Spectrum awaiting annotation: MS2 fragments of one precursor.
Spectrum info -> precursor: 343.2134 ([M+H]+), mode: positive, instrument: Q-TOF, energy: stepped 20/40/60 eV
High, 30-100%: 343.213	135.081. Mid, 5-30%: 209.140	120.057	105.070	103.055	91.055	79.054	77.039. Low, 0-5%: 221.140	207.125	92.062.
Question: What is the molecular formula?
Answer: C19H26N4O2
Question: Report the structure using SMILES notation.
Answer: COc1cc(CNc2cc(N3CCCC(CO)C3)ncn2)ccc1C
